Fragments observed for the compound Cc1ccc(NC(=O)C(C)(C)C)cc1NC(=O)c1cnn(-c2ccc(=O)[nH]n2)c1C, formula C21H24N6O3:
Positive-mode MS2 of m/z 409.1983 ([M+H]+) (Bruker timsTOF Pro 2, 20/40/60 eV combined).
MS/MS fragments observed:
{m/z=146.048, intensity=12; m/z=148.052, intensity=13; m/z=177.078, intensity=40, id=C8H9N4O+; m/z=203.057, intensity=100, id=C9H7N4O2+; m/z=233.129, intensity=3, id=C13H17N2O2+; m/z=307.129, intensity=3, id=C16H15N6O+; m/z=325.142, intensity=63, id=C16H17N6O2+; m/z=391.188, intensity=6, id=C21H23N6O2+; m/z=409.200, intensity=68, id=C21H25N6O3+}
CCS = 207.3
